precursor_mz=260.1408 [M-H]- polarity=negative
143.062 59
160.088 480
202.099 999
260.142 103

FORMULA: C14H19N3O2
FRAGMENTS: 202.099 C11H12N3O-, 160.088 C9H10N3-, 143.062 C9H7N2-
SMILES: CC(NC(=O)CC(C)(C)O)c1nc2ccccc2[nH]1
NAME: N-[(1S)-1-(1H-1,3-benzodiazol-2-yl)ethyl]-3-hydroxy-3-methylbutanamide
INSTRUMENT: Bruker timsTOF Pro 2
COLLISION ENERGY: 20 eV
CCS: 163.3
